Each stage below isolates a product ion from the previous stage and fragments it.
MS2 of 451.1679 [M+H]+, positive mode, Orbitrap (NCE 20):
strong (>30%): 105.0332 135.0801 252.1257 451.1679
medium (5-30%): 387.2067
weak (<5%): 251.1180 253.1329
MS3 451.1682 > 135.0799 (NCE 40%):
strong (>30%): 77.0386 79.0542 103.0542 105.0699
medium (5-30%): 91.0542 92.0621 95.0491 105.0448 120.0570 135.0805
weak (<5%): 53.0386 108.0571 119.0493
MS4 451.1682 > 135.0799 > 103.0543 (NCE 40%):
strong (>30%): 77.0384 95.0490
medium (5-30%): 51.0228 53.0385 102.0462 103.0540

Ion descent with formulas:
C25H27N2O4S+ -(C16H16N2O3S)-> C9H11O+ -(CH4O)-> C8H7+
1. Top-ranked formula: C25H26N2O4S
2. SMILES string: COc1ccc(CCS(=O)(=O)Nc2ccc3c(c2)N(C(=O)c2ccccc2)CCC3)cc1
